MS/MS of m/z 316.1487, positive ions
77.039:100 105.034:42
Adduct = [M+H]+
Neutral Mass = 315.1405
Candidate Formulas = C14H19F6N (-2.4 ppm), C17H21N3OS (+2.8 ppm), C14H17N7O2 (-9.4 ppm); 35 CHNOPSFCl formulas within 10 ppm
Formula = C17H21N3OS
Fragments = 105.034 C7H5O+; 77.039 C6H5+
Diagnostic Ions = 105.034 = benzoyl, 77.039 = phenyl
Groups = amide, benzene ring, piperazine, thiazole
Smiles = CC(C)c1cnc(N2CCN(C(=O)c3ccccc3)CC2)s1
Name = 1-benzoyl-4-[5-(propan-2-yl)-1,3-thiazol-2-yl]piperazine
Instrument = Bruker timsTOF Pro 2
Collision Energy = 60 eV
Ccs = 176.9
